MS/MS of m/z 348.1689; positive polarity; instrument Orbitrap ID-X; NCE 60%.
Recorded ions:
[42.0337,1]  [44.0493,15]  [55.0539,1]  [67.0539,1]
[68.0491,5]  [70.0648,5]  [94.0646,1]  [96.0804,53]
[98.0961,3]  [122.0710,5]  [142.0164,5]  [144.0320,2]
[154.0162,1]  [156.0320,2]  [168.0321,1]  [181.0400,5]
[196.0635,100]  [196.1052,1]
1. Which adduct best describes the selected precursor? [M+H]+
2. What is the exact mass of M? 347.1625
3. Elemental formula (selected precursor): C16H23ClN7+
4. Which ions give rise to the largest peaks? 196.0635 C9H11ClN3+, 142.0164 C5H5ClN3+, 122.0710 C6H8N3+, 96.0804 C6H10N+, 44.0493 C2H6N+
5. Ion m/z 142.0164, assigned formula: C5H5ClN3+
6. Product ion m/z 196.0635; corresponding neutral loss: C7H12N4
7. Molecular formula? C16H22ClN7
8. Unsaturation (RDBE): 9
9. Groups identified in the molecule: tertiary amine; piperidine; pyrimidine; aryl chloride
10. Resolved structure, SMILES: CN(c1ncc(Cl)cn1)C1CCN(Cc2nnc3n2CCC3)CC1
